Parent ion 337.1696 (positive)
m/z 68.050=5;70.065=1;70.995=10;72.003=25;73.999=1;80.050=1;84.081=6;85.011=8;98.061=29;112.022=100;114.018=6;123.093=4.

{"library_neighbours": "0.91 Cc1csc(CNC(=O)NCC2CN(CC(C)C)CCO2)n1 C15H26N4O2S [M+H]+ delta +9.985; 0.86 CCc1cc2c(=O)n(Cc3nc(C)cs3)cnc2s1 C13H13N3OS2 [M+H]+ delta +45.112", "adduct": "[M+H]+", "neutral_mass": "336.1620", "formula": "C16H24N4O2S", "groups": "amide, urea, piperidine, pyrrolidine, thiazole", "smiles": "C1CCN(C(=O)N2CCCC2)CC1C(=O)NCc1nc(C)cs1", "instrument": "Bruker timsTOF Pro 2", "collision_energy": "60 eV", "ccs": "182.4"}
